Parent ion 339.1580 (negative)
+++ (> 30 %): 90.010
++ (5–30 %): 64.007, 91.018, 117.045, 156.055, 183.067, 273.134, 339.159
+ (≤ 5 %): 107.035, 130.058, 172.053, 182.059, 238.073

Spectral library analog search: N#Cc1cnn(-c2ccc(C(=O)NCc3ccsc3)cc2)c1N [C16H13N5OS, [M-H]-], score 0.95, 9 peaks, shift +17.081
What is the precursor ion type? [M-H]-
Chemical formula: C17H20N6O2
What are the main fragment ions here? 183.067 C10H7N4-, 90.010 C4N3-, 64.007 C3N2-
How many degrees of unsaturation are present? 11
Which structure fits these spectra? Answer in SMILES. N#Cc1cnn(-c2ccc(C(=O)NCCN3CCOCC3)cc2)c1N
Which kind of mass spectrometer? Bruker timsTOF Pro 2
Collision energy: 40 eV
Collision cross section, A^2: 192.5
